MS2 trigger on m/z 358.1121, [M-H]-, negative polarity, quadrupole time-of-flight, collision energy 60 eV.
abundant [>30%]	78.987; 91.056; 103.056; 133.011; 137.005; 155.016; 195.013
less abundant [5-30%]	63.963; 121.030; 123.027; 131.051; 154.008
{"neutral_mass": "359.1191", "precursor_ion": "C19H20NO4S-", "fragments": "195.013 C9H7O3S-, 155.016 C7H7O2S-, 133.011 C8H5S-, 123.027 C7H7S-, 103.056 C8H7-, 91.056 C7H7-, 78.987 CH3O2S-, 63.963 O2S-", "formula": "C19H21NO4S", "rdbe": "10", "groups": "amide, alcohol, benzene ring", "smiles": "CS(=O)(=O)c1ccccc1CC(=O)N1CCc2ccccc2C1CO"}
